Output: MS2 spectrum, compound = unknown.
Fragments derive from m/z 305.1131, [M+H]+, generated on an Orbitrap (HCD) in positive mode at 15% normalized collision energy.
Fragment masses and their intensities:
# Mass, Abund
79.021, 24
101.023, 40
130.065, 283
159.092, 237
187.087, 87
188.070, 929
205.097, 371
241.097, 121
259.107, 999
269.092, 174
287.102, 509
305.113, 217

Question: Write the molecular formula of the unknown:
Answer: C15H16N2O5
Question: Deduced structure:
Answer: O=C(O)CCC(=O)NC(Cc1c[nH]c2ccccc12)C(=O)O
Question: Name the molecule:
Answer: N-(3-carboxypropanoyl)tryptophan
Question: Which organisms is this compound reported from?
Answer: Glycine max
